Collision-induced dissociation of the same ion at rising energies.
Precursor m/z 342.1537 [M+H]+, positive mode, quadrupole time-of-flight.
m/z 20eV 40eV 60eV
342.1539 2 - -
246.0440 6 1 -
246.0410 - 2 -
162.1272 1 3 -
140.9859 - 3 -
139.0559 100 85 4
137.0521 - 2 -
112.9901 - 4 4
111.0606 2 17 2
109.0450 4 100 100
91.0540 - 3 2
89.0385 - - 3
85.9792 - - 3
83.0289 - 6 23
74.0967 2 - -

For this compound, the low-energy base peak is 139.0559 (C8H8FO+) and the high-energy base peak is 109.0450 (C7H6F+).
Fragments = 139.0559 C8H8FO+, 111.0606 C7H8F+, 109.0450 C7H6F+, 83.0289 C5H4F+
Formula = C17H24FNO3S
Smiles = COc1ccc(F)cc1CS(=O)CC(=O)NC1CCC(C)CC1
